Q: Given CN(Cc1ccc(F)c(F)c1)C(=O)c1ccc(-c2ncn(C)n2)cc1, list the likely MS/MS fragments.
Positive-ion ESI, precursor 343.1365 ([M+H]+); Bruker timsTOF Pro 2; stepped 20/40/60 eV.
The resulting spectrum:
strong (>30%): 127.036 343.137
medium (5-30%): 101.020 109.040 158.072 186.067 199.099
weak (<5%): 107.030 166.135 286.116
